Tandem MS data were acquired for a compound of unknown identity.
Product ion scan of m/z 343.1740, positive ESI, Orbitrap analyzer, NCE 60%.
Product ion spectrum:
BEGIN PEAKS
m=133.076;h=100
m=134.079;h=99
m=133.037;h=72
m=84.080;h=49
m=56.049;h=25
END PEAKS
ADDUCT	[M+Na]+
NEUTRAL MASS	320.1848
FRAGMENTS	133.076 C8H9N2+; 133.037 C5H6N2NaO+; 84.080 C5H10N+; 56.049 C3H6N+
FORMULA	C16H24N4O3
SMILES	Cc1cnc(OC2CCN(C(=O)NCC3CCCO3)CC2)nc1
